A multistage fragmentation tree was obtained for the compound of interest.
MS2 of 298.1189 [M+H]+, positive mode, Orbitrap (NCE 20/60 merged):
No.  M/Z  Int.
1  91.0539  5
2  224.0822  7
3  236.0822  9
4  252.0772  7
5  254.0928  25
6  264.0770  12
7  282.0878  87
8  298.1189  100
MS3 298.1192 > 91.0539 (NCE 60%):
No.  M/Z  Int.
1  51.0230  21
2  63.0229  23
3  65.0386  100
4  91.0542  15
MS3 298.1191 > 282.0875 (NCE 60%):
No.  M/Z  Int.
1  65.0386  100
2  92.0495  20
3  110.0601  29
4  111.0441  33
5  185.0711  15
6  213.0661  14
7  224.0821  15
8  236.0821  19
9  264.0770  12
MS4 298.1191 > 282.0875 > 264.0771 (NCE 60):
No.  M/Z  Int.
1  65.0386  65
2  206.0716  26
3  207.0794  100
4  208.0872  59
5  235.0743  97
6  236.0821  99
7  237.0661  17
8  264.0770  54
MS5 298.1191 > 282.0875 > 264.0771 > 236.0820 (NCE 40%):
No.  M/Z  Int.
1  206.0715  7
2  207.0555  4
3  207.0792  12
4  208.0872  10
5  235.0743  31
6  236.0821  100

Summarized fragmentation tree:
C16H16N3O3+ -(CH4)-> C15H12N3O3+ -(H2O)-> C15H10N3O2+ -(CO)-> C14H10N3O+
{"formula": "C16H15N3O3", "class": "Diazanaphthalenes / Benzodiazines", "smiles": "COc1cc2ncnc(Nc3cccc(O)c3)c2cc1OC", "name": "whi-p180"}
